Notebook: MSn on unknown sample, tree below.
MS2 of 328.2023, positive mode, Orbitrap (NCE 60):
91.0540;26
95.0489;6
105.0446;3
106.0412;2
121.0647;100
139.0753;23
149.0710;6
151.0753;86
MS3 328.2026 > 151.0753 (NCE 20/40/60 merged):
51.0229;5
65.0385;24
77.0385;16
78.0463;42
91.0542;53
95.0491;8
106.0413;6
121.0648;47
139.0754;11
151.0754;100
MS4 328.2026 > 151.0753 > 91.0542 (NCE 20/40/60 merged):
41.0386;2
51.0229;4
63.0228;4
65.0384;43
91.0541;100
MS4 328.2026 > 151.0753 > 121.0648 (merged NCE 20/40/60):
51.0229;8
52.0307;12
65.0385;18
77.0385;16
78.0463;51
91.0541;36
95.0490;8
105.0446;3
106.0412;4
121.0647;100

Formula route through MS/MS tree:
C19H26N3O2+ -(C10H15N3)-> C9H11O2+ -(C2H4O2)-> C7H7+
C19H26N3O2+ -(C10H15N3)-> C9H11O2+ -(CH2O)-> C8H9O+
{"adduct": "[M+H]+", "formula": "C19H25N3O2", "name": "1-(2,4-dimethoxybenzyl)-4-(pyridin-4-ylmethyl)piperazine", "smiles": "COc1ccc(CN2CCN(Cc3ccncc3)CC2)c(OC)c1"}
